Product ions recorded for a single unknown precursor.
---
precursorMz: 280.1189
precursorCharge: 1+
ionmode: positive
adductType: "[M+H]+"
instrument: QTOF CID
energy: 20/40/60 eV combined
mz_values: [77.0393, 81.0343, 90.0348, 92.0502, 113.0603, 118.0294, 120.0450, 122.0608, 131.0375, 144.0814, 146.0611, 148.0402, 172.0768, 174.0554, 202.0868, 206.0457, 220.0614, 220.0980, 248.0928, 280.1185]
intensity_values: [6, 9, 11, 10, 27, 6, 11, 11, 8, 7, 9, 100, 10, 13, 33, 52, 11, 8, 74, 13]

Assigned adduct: [M+H]+. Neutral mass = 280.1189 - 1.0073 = 279.1116 Da.
A 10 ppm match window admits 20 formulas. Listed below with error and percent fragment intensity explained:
C14H17NO5 +3.4 ppm, 100%
C12H14FN5O2 -5.5 ppm, 65%
C8H18N5O4P +7.1 ppm, 69%
C13H18N3O2P -7.3 ppm, 65%
On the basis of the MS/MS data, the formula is C14H17NO5 (+3.4 ppm; 7 rings and double bonds).
Identify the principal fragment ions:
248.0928 C13H14NO4+, loss of methanol (CH4O)
206.0457 C10H8NO4+, loss of C4H10O
202.0868 C12H12NO2+, loss of C2H6O3
174.0554 C10H8NO2+, loss of C4H10O3
148.0402 C8H6NO2+, loss of C6H12O3
122.0608 C7H8NO+, loss of C7H10O4
120.0450 C7H6NO+, loss of C7H12O4
113.0603 C6H9O2+, loss of C8H9NO3
90.0348 C6H4N+, loss of C8H14O5
Identified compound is 2-[3-(3-methoxycyclobutaneamido)phenoxy]acetic acid; C14H17NO5; COC1CC(C(=O)Nc2cccc(OCC(=O)O)c2)C1
